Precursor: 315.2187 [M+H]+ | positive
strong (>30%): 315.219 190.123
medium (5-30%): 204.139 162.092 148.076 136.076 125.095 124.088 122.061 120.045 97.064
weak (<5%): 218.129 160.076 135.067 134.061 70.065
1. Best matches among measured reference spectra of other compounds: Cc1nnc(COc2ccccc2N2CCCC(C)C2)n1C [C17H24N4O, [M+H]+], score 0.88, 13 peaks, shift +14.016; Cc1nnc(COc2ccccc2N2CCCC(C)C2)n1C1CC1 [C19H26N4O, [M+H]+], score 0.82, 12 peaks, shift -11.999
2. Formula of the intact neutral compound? C18H26N4O
3. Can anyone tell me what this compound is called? 1-{2-[(4-ethyl-5-methyl-4H-1,2,4-triazol-3-yl)methoxy]phenyl}-3-methylpiperidine
4. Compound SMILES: CCn1c(C)nnc1COc1ccccc1N1CCCC(C)C1
5. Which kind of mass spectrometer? Bruker timsTOF Pro 2
6. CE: stepped 20/40/60 eV
7. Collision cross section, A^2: 174.4
